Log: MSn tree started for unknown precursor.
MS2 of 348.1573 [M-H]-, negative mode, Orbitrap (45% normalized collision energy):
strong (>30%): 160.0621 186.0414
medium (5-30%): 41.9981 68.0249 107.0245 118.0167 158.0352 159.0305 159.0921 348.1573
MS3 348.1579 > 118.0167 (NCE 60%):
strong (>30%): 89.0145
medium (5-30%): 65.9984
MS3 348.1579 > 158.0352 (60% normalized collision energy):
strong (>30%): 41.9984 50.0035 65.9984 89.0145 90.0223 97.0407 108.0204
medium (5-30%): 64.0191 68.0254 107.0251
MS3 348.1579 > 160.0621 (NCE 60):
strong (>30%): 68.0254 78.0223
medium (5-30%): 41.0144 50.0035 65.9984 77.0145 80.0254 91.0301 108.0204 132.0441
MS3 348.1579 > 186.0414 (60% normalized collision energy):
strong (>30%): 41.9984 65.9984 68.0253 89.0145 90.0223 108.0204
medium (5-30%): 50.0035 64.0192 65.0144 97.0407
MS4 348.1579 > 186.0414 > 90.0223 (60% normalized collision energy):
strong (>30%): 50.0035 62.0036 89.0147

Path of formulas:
C18H18N7O- -(C11H12N2O)-> C7H6N5-
C18H18N7O- -(C10H14N2)-> C8H4N5O- -(C3H2N3O)-> C5H2N2-
Formula	C18H19N7O
Smiles	O=C(Nc1ccc(-n2nccn2)nc1)N1CCC(c2cccnc2)CC1
